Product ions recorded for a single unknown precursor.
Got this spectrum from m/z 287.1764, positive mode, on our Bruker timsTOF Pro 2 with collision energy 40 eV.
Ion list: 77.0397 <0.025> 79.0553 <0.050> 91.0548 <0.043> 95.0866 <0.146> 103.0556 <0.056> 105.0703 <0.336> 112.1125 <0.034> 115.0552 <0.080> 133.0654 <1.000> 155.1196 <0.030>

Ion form [M+H]+; neutral M computed as 287.1764 - 1.0073 = 286.1691.
Got 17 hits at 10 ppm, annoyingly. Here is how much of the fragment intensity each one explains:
C10H22N8S +1.1 ppm, 96%
C17H22N2O2 +3.5 ppm, 100%
C10H19FN8O +8.9 ppm, 96%
C12H20F2N6 -9.2 ppm, 96%
Formula C17H22N2O2 matches the most product ion signal (+3.5 ppm, 8 rings plus double bonds).
So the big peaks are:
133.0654 C9H9O+, loss of C8H14N2O
115.0552 C9H7+, loss of C8H16N2O2
105.0703 C8H9+, loss of C9H14N2O2
103.0556 C8H7+, loss of C9H16N2O2
95.0866 C7H11+, loss of C10H12N2O2
91.0548 C7H7+, loss of C10H16N2O2; benzyl/tropylium
79.0553 C6H7+, loss of C11H16N2O2
Conclusion: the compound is O=C(NCC1CC=CCC1)NC1c2ccccc2CC1O, formula C17H22N2O2.
